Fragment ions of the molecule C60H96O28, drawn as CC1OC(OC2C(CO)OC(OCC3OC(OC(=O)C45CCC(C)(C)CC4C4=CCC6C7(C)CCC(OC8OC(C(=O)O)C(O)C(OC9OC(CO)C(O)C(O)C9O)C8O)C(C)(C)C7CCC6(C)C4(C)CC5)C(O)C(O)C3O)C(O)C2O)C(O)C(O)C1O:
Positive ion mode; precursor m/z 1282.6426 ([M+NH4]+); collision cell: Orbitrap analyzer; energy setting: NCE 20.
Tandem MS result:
peaks = [(85.0281,0.41),(111.0437,0.35),(127.0387,0.23),(129.0545,0.72),(145.0496,0.20),(147.0652,0.51),(191.1796,0.23),(237.0754,0.23),(255.0864,0.38),(273.0971,0.89),(309.1184,1.00),(439.3578,0.71)]
